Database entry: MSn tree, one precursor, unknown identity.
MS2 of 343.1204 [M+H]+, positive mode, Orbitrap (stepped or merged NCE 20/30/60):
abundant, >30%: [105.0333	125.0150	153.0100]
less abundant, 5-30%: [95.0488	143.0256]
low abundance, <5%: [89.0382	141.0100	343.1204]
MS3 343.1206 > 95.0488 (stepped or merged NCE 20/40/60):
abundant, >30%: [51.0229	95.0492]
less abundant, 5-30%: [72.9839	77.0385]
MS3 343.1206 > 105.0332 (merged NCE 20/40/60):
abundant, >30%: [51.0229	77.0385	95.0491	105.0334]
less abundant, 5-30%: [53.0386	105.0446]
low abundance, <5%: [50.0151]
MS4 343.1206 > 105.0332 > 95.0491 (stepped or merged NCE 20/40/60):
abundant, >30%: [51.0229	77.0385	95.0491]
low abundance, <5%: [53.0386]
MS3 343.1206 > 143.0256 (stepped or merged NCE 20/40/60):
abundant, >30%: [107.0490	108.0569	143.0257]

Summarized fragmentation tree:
C19H20ClN2O2+ -(C12H15ClN2O)-> C7H5O+
Formula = C19H19ClN2O2
Smiles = c1ccc(C(=O)N2CCN(C(=O)c3cc(Cl)ccc3C)CC2)cc1
